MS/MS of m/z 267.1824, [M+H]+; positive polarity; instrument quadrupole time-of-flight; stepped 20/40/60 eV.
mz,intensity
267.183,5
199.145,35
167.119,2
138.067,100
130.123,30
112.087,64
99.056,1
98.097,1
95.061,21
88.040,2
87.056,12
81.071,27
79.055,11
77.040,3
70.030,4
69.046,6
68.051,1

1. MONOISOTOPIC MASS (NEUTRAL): 266.1743
2. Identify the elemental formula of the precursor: C13H23N4O2+
3. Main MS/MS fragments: 199.145 C10H19N2O2+, 138.067 C6H8N3O+, 130.123 C7H16NO+, 112.087 C5H10N3+, 95.061 C5H7N2+, 87.056 C3H7N2O+, 81.071 C6H9+, 79.055 C6H7+
4. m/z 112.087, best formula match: C5H10N3+
5. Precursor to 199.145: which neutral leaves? C3H4N2
6. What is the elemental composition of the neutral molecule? C13H22N4O2
7. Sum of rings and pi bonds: 5
8. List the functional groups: methoxy; urea; pyrazole
9. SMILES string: COCC1(CNC(=O)NCCn2cccn2)CCC1
